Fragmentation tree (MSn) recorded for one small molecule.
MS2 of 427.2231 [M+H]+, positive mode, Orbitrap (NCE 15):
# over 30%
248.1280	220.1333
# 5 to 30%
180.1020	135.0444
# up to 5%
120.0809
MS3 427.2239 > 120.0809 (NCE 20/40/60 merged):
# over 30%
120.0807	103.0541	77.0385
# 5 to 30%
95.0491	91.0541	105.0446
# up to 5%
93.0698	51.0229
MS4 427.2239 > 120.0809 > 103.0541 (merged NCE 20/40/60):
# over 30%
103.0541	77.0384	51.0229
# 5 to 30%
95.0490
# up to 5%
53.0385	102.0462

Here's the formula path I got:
C24H31N2O5+ -(C16H21NO5)-> C8H10N+ -(H3N)-> C8H7+
{"formula": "C24H30N2O5", "smiles": "c1ccccc1CC(NC(=O)C(CC(C)C)NC(=O)c1ccc(OC)cc1)C(=O)OC"}
